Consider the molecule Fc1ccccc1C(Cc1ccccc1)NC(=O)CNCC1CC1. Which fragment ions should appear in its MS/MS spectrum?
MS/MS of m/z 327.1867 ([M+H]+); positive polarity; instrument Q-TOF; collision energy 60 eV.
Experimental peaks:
strong (>30%): 101.039 [C8H5+] 103.055 [C8H7+] 121.045 [C8H6F+] 178.078 179.085 [C14H11+] 183.061 184.069
medium (5-30%): 75.023 [C6H3+] 77.039 [C6H5+] 84.080 [C5H10N+] 159.062 165.070 176.063 177.070 [C14H9+] 196.068 [C14H9F+] 197.075 [C14H10F+]
weak (<5%): 129.045 133.046 152.063 199.091 [C14H12F+]
Collision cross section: 179.6
